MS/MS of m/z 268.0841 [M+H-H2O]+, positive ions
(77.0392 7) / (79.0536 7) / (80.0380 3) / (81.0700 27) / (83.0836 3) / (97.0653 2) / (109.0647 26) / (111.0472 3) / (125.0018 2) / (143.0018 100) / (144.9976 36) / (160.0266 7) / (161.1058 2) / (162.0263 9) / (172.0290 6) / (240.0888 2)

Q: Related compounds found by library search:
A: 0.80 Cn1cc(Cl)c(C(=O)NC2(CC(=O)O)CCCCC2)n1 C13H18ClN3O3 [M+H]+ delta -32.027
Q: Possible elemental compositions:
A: C11H16N3O4P (-1.6 ppm), C12H16ClN3O3 (-2.2 ppm), C9H16FNO8 (+4.9 ppm), C13H19NO2S2 (+5.8 ppm); 32 CHNOPSFCl formulas within 10 ppm
Q: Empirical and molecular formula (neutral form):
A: C12H16ClN3O3
Q: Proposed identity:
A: 3-[(4-chloro-1-methyl-1H-pyrazol-5-yl)formamido]-2-(cyclopropylmethyl)propanoic acid
Q: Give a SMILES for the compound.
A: C1CC1CC(CNC(=O)c1c(Cl)cnn1C)C(=O)O
Q: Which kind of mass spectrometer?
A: Bruker timsTOF Pro 2
Q: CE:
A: stepped 20/40/60 eV
Q: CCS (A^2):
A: 156.3
